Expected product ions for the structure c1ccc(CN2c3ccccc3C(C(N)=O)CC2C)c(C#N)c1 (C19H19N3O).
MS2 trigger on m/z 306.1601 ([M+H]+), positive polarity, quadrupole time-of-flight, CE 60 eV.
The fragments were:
117.058(18) C8H7N+, 118.066(18) C8H8N+, 130.066(63) C9H8N+, 131.073(51) C9H9N+, 144.082(29) C10H10N+, 146.097(100) C10H12N+, 219.092(7) C15H11N2+
Collision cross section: 165.9
